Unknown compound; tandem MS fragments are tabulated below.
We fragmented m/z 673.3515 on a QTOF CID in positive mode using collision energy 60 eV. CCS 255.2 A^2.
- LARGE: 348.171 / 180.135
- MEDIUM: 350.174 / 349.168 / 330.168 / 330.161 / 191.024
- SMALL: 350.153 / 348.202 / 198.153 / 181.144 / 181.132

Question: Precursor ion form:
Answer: [2M+Na]+
Question: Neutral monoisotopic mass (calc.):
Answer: 325.1824
Question: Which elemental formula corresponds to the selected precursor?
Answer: C32H54N6NaO4S2+
Question: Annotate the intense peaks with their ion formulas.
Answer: 330.161 C16H25N3NaOS+, 180.135 C9H19NNaO+
Question: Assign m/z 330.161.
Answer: C16H25N3NaOS+
Question: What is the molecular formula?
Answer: C16H27N3O2S
Question: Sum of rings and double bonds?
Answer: 5
Question: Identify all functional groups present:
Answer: alcohol, urea, pyrrolidine, thiazole
Question: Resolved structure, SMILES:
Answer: N1(C(=O)NCCc2ncc(C)s2)CCCC1(CO)CC(C)C
